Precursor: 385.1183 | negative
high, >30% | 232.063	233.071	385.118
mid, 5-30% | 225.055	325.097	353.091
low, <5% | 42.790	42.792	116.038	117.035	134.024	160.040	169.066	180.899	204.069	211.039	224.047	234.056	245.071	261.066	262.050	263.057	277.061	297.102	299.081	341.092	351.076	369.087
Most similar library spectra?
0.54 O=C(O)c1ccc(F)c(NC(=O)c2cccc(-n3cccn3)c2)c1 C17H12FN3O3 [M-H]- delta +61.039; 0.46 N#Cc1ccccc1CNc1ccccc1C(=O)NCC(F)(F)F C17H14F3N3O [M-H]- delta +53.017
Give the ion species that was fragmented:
[M-H]-
Candidate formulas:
C9H20F5N6O3P (+0.3 ppm), C13H24FN2O8P (+0.4 ppm), C18H19ClN6O2 (-0.6 ppm), C13H16F2N8O4 (-1.8 ppm), C23H18N2O4 (-2.8 ppm); 67 CHNOPSFCl formulas within 5 ppm
Suggest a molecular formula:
C23H18N2O4
Q: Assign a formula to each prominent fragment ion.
353.091 C22H13N2O3-; 325.097 C21H13N2O2-; 233.071 C15H9N2O-
Can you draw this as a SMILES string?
COc1ccccc1-n1c(C=Cc2ccc(O)c(O)c2)nc2ccccc2c1=O
Which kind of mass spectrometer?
Orbitrap ID-X, MSn scans merged into one pseudo-MS2
Which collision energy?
stepped or merged NCE 20/40/45/60
